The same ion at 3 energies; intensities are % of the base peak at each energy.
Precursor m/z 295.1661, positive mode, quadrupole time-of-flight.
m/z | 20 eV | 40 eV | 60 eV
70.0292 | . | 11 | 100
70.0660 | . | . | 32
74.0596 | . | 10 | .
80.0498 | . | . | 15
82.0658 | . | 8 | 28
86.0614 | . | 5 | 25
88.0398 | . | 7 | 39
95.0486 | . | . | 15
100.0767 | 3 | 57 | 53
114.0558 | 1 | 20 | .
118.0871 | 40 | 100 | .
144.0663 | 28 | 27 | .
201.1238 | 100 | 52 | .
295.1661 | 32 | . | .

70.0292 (C3H4NO+) becomes the base peak at high energy, while 201.1238 (C9H17N2O3+) holds that role at low energy.
Adduct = [M+H]+
Fragments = 201.1238 C9H17N2O3+; 144.0663 C6H10NO3+; 118.0871 C5H12NO2+; 114.0558 C5H8NO2+; 100.0767 C5H10NO+; 95.0486 C6H7O+; 88.0398 C3H6NO2+; 86.0614 C4H8NO+
Formula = C15H22N2O4
Smiles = C1(CO)CN(C(=O)NCC(C)Oc2ccccc2)CCO1
